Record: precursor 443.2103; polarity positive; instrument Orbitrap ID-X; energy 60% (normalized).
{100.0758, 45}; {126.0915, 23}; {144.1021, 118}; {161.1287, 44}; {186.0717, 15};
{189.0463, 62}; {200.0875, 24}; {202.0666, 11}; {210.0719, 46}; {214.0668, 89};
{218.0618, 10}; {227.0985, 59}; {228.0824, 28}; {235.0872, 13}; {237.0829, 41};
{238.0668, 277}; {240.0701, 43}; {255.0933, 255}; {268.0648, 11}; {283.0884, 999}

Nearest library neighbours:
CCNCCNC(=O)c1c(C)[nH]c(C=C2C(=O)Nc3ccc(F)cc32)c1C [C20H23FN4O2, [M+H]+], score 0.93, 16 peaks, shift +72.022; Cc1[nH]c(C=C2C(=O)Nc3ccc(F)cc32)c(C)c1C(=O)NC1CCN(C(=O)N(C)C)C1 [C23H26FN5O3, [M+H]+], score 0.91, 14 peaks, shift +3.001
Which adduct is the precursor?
[M+H]+
Neutral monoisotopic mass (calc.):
442.2016
Formula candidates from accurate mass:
C11H30F4N10S2 (-0.5 ppm), C14H32FN8O3PS (-2.1 ppm), C23H27FN4O4 (+3.1 ppm), C18H33F2N2O6P (-3.2 ppm), C20H32Cl2N6O (+3.5 ppm); 76 CHNOPSFCl formulas within 5 ppm
Identify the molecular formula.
C23H27FN4O4
Proposed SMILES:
Cc1[nH]c(C=C2C(=O)Nc3ccc(F)cc32)c(C)c1C(=O)NCC(O)CN1CCOCC1
